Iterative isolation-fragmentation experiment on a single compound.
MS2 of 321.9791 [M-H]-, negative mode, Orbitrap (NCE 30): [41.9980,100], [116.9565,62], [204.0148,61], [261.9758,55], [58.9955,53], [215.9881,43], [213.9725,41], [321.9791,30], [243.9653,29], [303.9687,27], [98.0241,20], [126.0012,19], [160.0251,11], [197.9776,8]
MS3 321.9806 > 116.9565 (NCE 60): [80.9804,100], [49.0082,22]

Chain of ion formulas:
C11H13ClNO2S3- -(C7H11NO2S2)-> C4H2ClS-
- State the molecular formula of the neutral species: C11H14ClNO2S3
- Enter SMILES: O=C(NCC1(O)CSCCSC1)c1ccc(Cl)s1
